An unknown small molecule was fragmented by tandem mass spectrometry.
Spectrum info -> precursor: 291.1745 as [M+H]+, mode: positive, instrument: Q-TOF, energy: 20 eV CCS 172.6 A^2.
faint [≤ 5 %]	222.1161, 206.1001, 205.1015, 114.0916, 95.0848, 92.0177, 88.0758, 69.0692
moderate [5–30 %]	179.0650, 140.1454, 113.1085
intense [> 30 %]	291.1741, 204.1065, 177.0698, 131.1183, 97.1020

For [M+H]+ the neutral molecule weighs 291.1745 - 1.0073 = 290.1672.
Formula: C13H26N2O3S, +2.8 ppm, RDBE 2 (one of 13 candidates at 10 ppm).
Candidate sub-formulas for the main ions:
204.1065 C9H18NO2S+, loss of C4H9NO
177.0698 C6H13N2O2S+, loss of C7H14O
131.1183 C6H15N2O+, loss of C7H12O2S
113.1085 C6H13N2+, loss of C7H14O3S
97.1020 C7H13+, loss of C6H14N2O3S
92.0177 C2H6NOS+, loss of C11H21NO2
Fragmentation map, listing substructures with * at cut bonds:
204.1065 *C(C)NS(=O)(=O)CC1CCCCC1
131.1183 *NC(C)C(=O)NCCC
97.1020 *CC1CCCCC1
Hence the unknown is O=S(=O)(CC1CCCCC1)NC(C)C(=O)NCCC, corresponding to C13H26N2O3S.
The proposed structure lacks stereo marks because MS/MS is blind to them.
